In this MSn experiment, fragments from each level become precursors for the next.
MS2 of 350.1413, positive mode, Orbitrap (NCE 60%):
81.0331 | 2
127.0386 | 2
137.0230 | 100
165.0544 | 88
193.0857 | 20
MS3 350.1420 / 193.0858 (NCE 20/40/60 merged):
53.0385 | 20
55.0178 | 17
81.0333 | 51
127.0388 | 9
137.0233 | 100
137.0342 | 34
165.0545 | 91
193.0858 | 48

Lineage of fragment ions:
C18H24NO4S+, minus C7H11NOS gives C11H13O3+
Adduct	[M+H]+
Formula	C18H23NO4S
Smiles	CCOc1ccc(C(=O)NCC(OC)c2ccsc2)cc1OCC
